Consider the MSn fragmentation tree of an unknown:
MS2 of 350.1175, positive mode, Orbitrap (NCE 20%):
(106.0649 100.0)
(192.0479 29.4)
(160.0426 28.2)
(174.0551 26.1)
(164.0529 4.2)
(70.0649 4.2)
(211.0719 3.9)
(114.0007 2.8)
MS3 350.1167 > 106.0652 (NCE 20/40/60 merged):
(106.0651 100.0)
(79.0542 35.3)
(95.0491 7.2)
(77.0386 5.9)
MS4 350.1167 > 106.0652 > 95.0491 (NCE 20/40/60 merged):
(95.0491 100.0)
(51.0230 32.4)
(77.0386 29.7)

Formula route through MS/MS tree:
C16H20N3O4S+ -(C9H12N2O4S)-> C7H8N+
1. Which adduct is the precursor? [M+H]+
2. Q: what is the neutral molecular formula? C16H19N3O4S
3. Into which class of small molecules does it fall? Organoheterocyclic compounds > Lactams > Beta lactams
4. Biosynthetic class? Amino acids and Peptides; β-lactams
5. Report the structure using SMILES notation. CC1(C)SC2C(NC(=O)C(N)c3ccccc3)C(=O)N2C1C(=O)O
6. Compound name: Ampicillin
